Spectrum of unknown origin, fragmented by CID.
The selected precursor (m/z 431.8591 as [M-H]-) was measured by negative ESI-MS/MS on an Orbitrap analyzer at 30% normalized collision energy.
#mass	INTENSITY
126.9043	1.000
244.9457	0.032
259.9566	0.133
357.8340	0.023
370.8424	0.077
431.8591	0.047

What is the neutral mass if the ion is [M-H]-? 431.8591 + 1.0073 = 432.8664 Da.
Elemental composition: C9H9I2NO3, -1.9 ppm, RDBE 5.
Main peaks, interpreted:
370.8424 C8H5I2O-, loss of CH3NO2
259.9566 C8H7INO-, loss of CHIO2
244.9457 C8H6IO-, loss of CH2INO2
126.9043 I-, loss of C9H8INO3; iodide
Everything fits 3,5-Diiodo-L-tyrosine, C9H9I2NO3, SMILES NC(Cc1cc(I)c(O)c(I)c1)C(=O)O.
NP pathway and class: Amino acids and Peptides > Small peptides
